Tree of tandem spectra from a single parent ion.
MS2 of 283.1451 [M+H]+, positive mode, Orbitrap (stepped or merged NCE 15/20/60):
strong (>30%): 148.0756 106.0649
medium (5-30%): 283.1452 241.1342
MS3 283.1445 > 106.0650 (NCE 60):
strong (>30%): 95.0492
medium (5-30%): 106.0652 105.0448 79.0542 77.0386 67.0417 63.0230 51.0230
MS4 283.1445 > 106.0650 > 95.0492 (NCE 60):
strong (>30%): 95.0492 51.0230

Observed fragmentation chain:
C17H19N2O2+ -(C10H11NO2)-> C7H8N+
Question: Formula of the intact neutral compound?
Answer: C17H18N2O2
Question: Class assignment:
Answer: Diphenylmethanes
Question: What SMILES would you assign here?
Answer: C(C)(=O)Nc1ccc(Cc2ccc(NC(C)=O)cc2)cc1
Question: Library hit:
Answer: 4',4''-Methylenebis(acetanilide)
